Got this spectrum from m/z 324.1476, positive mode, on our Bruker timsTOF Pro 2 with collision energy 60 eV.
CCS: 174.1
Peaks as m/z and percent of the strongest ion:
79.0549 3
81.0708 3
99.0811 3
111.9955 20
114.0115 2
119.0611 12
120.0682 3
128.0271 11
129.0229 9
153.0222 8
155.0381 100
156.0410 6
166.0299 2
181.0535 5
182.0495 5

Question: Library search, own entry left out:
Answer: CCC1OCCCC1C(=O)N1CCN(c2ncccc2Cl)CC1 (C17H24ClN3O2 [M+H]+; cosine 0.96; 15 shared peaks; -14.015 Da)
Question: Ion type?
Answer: [M+H]+
Question: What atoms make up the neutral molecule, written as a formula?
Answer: C16H22ClN3O2
Question: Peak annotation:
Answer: 155.0381 C7H8ClN2+, 119.0611 C7H7N2+, 111.9955 C5H3ClN+
Question: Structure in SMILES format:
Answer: CC1OCCCC1C(=O)N1CCN(c2ncccc2Cl)CC1
